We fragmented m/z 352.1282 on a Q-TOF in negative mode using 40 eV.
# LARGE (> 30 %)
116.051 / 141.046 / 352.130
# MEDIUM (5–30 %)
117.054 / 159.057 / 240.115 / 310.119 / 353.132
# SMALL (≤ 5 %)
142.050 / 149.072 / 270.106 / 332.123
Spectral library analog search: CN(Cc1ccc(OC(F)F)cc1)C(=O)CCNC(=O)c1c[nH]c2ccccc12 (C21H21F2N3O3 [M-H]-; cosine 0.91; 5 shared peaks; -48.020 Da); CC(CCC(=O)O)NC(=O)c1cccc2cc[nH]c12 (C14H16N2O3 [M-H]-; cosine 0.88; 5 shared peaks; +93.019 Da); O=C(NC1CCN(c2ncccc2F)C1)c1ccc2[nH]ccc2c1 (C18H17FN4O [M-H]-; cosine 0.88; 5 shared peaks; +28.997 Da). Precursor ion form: [M-H]-. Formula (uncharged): C17H18F3N3O2. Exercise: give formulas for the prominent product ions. 310.119 C15H15F3N3O-; 159.057 C9H7N2O-; 141.046 C9H5N2-; 116.051 C8H6N-. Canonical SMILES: CC(=O)N1CC(NC(=O)c2ccc3[nH]ccc3c2)CCC1C(F)(F)F. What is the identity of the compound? N-[1-acetyl-6-(trifluoromethyl)piperidin-3-yl]-1H-indole-5-carboxamide.
